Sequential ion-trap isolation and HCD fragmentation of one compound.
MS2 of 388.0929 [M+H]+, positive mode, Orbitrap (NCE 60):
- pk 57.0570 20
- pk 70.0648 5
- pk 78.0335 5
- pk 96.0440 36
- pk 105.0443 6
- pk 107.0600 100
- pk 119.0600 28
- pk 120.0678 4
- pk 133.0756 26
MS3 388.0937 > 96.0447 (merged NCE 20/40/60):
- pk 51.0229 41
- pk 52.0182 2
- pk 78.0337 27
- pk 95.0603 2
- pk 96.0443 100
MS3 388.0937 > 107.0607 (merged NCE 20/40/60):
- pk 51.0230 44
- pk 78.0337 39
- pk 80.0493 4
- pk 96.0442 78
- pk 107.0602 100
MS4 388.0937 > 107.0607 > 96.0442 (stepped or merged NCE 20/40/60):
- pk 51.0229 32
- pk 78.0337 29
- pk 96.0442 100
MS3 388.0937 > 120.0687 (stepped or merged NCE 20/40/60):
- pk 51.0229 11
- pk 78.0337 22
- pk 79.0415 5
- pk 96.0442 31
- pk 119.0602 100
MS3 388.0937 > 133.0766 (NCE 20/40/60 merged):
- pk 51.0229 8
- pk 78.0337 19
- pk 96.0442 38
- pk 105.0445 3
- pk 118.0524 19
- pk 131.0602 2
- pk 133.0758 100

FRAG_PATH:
C16H17F3N3O3S+ -(C10H10F3NO3S)-> C6H7N2+
C16H17F3N3O3S+ -(C9H9F3NO3S)-> C7H8N2+
C16H17F3N3O3S+ -(C8H8F3NO3S)-> C8H9N2+
FORMULA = C16H16F3N3O3S
SMILES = CN(C1CN(c2ccccn2)C1)S(=O)(=O)c1ccccc1OC(F)(F)F
